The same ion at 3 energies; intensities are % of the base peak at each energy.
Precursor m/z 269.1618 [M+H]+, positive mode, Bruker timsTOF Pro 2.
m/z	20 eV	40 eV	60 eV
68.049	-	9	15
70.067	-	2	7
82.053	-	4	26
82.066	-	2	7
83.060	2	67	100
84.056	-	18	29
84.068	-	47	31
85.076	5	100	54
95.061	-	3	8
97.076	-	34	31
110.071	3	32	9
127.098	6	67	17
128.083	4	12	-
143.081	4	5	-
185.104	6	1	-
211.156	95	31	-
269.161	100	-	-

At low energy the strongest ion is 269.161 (C12H21N4O3+), but at high energy 83.060 (C4H7N2+) outgrows it.
Q: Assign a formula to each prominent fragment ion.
211.156 C10H19N4O+, 127.098 C5H11N4+, 110.071 C5H8N3+, 97.076 C5H9N2+, 85.076 C4H9N2+, 84.068 C4H8N2+, 84.056 C3H6N3+, 83.060 C4H7N2+
Elemental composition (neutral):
C12H20N4O3
Structure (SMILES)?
CC(C)(C)c1nc(N2CCN(C(=O)CO)CC2)no1
State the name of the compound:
1-[4-(5-tert-butyl-1,2,4-oxadiazol-3-yl)piperazin-1-yl]-2-hydroxyethan-1-one
